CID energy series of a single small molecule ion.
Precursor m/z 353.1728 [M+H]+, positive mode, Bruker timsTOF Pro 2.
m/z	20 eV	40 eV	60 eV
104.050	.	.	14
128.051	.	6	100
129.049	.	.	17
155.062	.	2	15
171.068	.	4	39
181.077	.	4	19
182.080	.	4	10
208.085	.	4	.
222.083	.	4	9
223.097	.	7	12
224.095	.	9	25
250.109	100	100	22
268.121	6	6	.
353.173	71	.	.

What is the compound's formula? C18H20N6O2. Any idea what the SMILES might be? CC(C)NC(=O)OC1CN(c2cc(-c3ccccc3)nc3ncnn23)C1.
